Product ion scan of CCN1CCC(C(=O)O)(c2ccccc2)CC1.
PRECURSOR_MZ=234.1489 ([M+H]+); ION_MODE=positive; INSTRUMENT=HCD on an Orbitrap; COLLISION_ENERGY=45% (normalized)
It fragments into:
56.0495 17 C3H6N+
58.0651 84 C3H8N+
84.0807 100 C5H10N+
91.0541 15 C7H7+
103.0542 14 C8H7+
112.1120 25 C7H14N+
117.0698 15 C9H9+
131.0854 27 C10H11+
174.1278 39 C12H16N+
188.1433 97 C13H18N+
190.1589 33 C13H20N+
234.1486 95 C14H20NO2+
